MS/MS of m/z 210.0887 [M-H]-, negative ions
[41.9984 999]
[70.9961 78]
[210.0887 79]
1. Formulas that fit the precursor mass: C9H13N3O3 (+1.4 ppm), C7H15F2N3S (+2.4 ppm), C6H14FN3O4 (-4.1 ppm)
2. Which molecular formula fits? C9H13N3O3
3. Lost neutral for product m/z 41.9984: C8H12N2O2
4. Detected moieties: carboxylic acid
5. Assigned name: 2-{3-oxo-2H,3H,5H,6H,7H,8H,9H-[1,2,4]triazolo[4,3-a]azepin-2-yl}acetic acid
6. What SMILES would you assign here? O=C(O)Cn1nc2n(c1=O)CCCCC2
7. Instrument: Orbitrap ID-X
8. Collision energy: NCE 30%
